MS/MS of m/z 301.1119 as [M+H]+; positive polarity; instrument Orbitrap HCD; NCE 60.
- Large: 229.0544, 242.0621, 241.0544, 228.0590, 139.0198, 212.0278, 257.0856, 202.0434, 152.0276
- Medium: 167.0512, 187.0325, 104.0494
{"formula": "C15H16N4OS", "smiles": "CCN(CCO)c1ncnc2c(-c3ccccc3)nsc12"}
